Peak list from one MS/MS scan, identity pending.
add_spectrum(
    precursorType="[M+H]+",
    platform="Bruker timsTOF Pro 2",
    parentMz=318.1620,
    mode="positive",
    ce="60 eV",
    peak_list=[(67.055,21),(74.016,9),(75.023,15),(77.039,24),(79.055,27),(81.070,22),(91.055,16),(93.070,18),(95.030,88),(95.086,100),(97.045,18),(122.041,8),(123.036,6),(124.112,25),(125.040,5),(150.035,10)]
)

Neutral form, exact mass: 317.1540. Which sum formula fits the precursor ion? C17H21FN3O2+. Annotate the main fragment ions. 124.112 C8H14N+; 95.086 C7H11+; 95.030 C6H4F+; 81.070 C6H9+; 67.055 C5H7+. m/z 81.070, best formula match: C6H9+. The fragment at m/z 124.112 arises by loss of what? C9H7FN2O2. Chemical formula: C17H20FN3O2. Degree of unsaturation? 9. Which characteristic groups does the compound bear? secondary amine, benzene ring, pyrrolidine, aryl fluoride. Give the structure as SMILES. Fc1cccc(OCc2noc(C34CCCCC3CNC4)n2)c1.
